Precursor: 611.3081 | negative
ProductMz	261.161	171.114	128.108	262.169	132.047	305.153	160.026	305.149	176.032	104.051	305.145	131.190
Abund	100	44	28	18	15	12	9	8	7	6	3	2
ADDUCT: [2M-H]-
NEUTRAL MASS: 306.1580
FORMULA: C16H22N2O4
FRAGMENTS: 261.161 C15H21N2O2-, 171.114 C8H15N2O2-, 128.108 C7H14NO-
SMILES: CCCC1CN(C(=O)NCc2ccc(C(=O)O)cc2)CCO1
INSTRUMENT: Bruker timsTOF Pro 2
COLLISION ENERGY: 60 eV
CCS: 253.2
